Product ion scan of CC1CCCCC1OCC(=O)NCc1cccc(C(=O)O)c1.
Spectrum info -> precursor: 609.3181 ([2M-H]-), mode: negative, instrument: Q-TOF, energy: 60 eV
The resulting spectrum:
>30%: [164.072 [C9H10NO2-]	260.166 [C16H22NO2-]	304.155 [C17H22NO4-]]
5-30%: [106.066 [C7H8N-]	170.119 [C9H16NO2-]]
<5%: [113.097 [C7H13O-]	134.061 [C8H8NO-]	146.061 [C9H8NO-]]
Collision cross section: 241.9
